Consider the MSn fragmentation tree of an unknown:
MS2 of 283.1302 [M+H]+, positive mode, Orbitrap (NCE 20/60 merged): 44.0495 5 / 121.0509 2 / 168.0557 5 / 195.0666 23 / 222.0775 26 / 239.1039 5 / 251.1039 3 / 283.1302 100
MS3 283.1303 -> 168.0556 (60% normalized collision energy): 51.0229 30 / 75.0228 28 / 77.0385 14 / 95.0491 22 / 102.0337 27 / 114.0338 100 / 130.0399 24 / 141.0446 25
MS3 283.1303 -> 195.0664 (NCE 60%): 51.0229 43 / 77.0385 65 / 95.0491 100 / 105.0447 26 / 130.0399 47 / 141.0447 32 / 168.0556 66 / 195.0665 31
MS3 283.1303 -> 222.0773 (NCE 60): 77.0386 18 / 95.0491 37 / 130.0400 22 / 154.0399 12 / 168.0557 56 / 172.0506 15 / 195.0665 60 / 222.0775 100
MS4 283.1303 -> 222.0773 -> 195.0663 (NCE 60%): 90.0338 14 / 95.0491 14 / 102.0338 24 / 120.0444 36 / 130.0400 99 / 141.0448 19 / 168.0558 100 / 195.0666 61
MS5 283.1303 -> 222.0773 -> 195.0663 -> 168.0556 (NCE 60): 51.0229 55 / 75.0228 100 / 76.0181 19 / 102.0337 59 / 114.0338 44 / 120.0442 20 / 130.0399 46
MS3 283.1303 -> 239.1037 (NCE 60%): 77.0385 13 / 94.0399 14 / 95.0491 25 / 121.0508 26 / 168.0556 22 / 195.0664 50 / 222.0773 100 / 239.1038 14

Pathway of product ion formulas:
C14H15N6O+ -(C2H7NO)-> C12H8N5+ -(CHN)-> C11H7N4+ -(CHN)-> C10H6N3+
C14H15N6O+ -(C2H4O)-> C12H11N6+
formula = C14H14N6O
smiles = OCCNc1nc(Nc2ccccc2)nc2nccnc12
